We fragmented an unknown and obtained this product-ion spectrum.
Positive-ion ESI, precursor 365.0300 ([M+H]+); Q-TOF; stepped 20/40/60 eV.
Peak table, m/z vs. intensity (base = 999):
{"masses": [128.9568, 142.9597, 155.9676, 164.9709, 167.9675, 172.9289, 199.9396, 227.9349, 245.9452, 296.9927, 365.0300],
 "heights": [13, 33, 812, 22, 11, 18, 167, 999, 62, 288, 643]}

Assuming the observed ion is [M+H]+, M is 365.0300 - 1.0073 = 364.0227 Da.
Elemental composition C15H13ClN4OS2 (+2.2 ppm, RDBE 11), picked from 170 formulas within 10 ppm.
Reading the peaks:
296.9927 C12H10ClN2OS2+, loss of C3H4N2
227.9349 C8H3ClNOS2+, loss of C7H11N3
199.9396 C7H3ClNS2+, loss of C8H11N3O
Portions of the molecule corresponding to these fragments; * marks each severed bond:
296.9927 *C1CCN(C(=O)c2csc(-c3ccc(Cl)s3)n2)C1
227.9349 *C(=O)c1csc(-c2ccc(Cl)s2)n1
199.9396 *c1csc(-c2ccc(Cl)s2)n1
The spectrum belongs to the C15H13ClN4OS2 compound O=C(c1csc(-c2ccc(Cl)s2)n1)N1CCC(n2cccn2)C1.
No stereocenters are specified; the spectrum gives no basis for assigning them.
